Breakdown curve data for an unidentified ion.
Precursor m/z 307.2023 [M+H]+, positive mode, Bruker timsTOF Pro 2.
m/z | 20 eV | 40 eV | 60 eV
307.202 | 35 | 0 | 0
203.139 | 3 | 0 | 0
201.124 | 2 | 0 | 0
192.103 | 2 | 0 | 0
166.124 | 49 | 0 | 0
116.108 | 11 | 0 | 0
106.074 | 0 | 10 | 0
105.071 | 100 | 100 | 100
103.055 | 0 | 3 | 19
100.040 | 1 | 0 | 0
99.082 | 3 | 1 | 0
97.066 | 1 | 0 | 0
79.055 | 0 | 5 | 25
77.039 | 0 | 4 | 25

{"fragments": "166.124 C10H16NO+; 116.108 C6H14NO+; 105.071 C8H9+; 103.055 C8H7+; 79.055 C6H7+; 77.039 C6H5+", "formula": "C17H26N2O3", "smiles": "Cc1ccc(CN(CCO)C(=O)NC(C)C2CCOC2)cc1"}
